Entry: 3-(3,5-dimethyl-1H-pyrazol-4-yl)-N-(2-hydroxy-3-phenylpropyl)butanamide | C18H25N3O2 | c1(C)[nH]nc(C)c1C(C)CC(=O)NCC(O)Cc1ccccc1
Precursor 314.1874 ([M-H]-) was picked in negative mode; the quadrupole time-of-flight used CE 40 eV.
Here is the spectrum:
m/z, Height [%], Annotation
82.0298, 3, C4H4NO-
91.0549, 10, C7H7-
95.0601, 2, C5H7N2-
100.0404, 33, C4H6NO2-
121.0771, 100, C7H9N2-
130.0647, 3, C9H8N-
147.0568, 2, C8H7N2O-
163.0884, 4, C9H11N2O-
174.0925, 6, C11H12NO-
222.1249, 12, C11H16N3O2-
Collision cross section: 175.3
